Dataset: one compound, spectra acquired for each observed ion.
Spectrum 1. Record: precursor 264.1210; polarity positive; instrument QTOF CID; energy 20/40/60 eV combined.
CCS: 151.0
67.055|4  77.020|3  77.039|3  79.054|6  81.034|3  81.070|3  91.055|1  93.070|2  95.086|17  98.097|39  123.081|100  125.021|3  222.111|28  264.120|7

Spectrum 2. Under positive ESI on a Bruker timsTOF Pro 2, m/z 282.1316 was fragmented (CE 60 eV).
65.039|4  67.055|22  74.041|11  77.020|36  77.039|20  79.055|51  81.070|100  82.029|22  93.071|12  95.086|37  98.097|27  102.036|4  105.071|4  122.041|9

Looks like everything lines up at 281.1243 from 264.1210 as [M+H-H2O]+; 281.1243 from 282.1316 as [M+H]+ neutral.
1. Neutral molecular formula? C12H18F3NO3
2. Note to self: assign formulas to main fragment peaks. from the [M+H]+ precursor, 98.097 C6H12N+; 95.086 C7H11+; 81.070 C6H9+; 79.055 C6H7+; 77.020 C3H3F2+
3. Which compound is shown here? 2-[1-(4,4,4-trifluorobutanamido)cyclohexyl]acetic acid
4. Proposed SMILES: O=C(O)CC1(NC(=O)CCC(F)(F)F)CCCCC1
